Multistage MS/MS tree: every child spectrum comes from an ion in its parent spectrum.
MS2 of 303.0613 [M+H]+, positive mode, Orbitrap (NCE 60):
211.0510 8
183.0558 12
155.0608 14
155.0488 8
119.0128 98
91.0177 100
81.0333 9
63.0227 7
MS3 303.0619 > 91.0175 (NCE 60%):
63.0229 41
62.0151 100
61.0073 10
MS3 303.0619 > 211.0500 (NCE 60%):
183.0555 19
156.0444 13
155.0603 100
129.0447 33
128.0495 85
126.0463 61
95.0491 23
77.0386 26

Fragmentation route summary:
C14H11N2O6+ -(C8H8N2O5)-> C6H3O+
C14H11N2O6+ -(C2H4O4)-> C12H7N2O2+
formula: C14H10N2O6
class: Organoheterocyclic compounds > Azobenzenes
smiles: O=C(O)c1cc(N=Nc2ccc(O)c(C(=O)O)c2)ccc1O
name: Olsalazine
